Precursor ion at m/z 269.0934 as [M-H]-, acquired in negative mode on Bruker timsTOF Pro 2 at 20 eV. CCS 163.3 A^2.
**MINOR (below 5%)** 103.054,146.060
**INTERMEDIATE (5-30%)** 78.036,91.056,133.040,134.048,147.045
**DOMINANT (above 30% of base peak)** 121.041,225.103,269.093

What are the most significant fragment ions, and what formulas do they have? 225.103 C14H13N2O-; 134.048 C7H6N2O-; 133.040 C7H5N2O-; 121.041 C6H5N2O-; 78.036 C5H4N-. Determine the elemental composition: C15H14N2O3. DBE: 10. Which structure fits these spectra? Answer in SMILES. O=C(NC(Cc1ccccc1)C(=O)O)c1cccnc1.
